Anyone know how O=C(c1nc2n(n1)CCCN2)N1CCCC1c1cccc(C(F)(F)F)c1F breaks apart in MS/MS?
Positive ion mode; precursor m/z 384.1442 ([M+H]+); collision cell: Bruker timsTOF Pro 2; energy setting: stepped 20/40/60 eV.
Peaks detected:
MAJOR: 151.062 [C6H7N4O+],384.145 [C17H18F4N5O+]. MODERATE: 123.031 [C4H3N4O+],177.037,217.064 [C11H9F4+]. MINOR: 148.069,150.078,197.058.
CCS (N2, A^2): 179.7
